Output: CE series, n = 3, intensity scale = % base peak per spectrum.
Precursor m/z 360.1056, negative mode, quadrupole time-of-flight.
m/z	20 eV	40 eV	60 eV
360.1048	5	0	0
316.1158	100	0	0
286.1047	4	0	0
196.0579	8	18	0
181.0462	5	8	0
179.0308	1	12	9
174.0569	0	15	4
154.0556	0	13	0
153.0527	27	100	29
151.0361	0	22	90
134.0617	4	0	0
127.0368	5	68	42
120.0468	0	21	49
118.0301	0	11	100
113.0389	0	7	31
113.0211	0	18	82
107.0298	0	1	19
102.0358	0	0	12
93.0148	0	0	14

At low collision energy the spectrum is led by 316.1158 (C18H16F2NO2-); at high energy, 118.0301 (C7H4NO-) takes over.
Q: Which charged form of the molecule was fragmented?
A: [M-H]-
Q: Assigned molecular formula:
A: C19H17F2NO4
Q: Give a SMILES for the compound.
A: Fc1cc(C2CC2C(=O)NCc2ccc(OC)c(C(=O)O)c2)ccc1F
